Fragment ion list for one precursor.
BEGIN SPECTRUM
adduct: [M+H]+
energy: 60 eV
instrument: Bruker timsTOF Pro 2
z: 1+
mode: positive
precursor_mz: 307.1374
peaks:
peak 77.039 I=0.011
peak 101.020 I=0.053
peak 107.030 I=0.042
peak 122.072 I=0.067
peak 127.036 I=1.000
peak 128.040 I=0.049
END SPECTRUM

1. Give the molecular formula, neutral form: C15H16F2N4O
2. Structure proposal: c1(CN(C)C(=O)C2CCc3nncn3C2)c(F)cccc1F
